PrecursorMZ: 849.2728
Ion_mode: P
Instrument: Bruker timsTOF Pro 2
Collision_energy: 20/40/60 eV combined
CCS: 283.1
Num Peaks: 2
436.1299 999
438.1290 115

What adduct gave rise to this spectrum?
[2M+Na]+
Determine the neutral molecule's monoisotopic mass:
413.1409
Give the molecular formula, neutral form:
C21H23N3O4S
